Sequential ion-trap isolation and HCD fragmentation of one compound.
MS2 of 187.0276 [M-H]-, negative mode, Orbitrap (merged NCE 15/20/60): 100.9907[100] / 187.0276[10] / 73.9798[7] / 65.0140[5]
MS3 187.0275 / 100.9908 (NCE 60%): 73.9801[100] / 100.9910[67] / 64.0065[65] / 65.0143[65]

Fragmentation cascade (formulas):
C7H8ClN2O2-, minus C4H6O2 gives C3H2ClN2-
{"formula": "C7H9ClN2O2", "smiles": "CC(Cn1cc(Cl)cn1)C(=O)O"}
